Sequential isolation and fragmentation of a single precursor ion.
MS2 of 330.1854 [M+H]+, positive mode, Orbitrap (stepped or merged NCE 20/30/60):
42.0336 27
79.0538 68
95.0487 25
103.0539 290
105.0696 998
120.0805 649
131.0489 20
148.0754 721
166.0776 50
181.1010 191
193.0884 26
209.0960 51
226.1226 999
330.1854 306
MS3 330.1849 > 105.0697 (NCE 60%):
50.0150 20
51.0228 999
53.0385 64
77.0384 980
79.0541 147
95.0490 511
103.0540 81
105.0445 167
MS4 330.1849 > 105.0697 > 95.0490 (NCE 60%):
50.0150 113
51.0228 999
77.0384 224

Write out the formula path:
C23H24NO+ -(C15H15NO)-> C8H9+
{"formula": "C23H23NO", "smiles": "CC(NC(=O)C(C)(c1ccccc1)c1ccccc1)c1ccccc1"}
